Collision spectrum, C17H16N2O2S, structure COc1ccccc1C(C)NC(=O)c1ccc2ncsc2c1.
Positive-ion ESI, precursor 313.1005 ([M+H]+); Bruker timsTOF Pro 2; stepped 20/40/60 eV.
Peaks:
77.040 = 82 C6H5+
79.056 = 87 C6H7+
103.055 = 104 C8H7+
105.071 = 289 C8H9+
120.058 = 42 C8H8O+
135.081 = 1000 C9H11O+
162.002 = 131 C8H4NOS+
179.028 = 48 C8H7N2OS+
CCS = 174.8
